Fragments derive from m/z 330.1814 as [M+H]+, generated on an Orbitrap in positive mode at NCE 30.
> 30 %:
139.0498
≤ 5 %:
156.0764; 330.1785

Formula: C18H23N3O3
Precursor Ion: C18H24N3O3+
Fragments: 139.0498 C6H7N2O2+
Smiles: COc1nn(C)cc1C(=O)NCC1(c2ccccc2)CCOCC1
